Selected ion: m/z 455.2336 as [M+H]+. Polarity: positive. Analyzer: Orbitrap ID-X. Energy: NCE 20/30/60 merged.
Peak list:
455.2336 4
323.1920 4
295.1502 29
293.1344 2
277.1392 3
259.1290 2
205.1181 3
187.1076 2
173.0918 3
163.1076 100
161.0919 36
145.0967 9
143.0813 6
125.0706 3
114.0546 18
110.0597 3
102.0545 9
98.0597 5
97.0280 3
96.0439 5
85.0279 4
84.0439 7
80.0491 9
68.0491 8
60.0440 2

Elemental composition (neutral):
C17H34N4O10
Resolved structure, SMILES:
NCC1OC(OC2C(N)CC(N)C(O)C2OC2OC(CO)C(O)C2O)C(N)C(O)C1O
What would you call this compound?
ribostamycin
